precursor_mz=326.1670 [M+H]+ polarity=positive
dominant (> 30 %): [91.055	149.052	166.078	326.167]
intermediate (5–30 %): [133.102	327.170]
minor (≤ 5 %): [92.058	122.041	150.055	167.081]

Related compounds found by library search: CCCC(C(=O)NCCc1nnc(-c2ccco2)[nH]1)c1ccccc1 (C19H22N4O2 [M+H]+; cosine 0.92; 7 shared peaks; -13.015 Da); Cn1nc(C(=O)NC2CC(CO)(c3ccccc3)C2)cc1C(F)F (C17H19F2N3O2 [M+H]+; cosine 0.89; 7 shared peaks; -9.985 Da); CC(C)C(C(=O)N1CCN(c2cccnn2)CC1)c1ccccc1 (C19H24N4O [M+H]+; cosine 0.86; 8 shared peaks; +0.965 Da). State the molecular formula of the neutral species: C19H20FN3O. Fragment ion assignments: 166.078 C8H9FN3+; 149.052 C8H6FN2+; 91.055 C7H7+. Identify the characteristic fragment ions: 91.055 = benzyl/tropylium. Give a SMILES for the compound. CCCC(C(=O)NCc1nc2cc(F)ccc2[nH]1)c1ccccc1. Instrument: Bruker timsTOF Pro 2. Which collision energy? 20/40/60 eV combined. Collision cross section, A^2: 183.2.
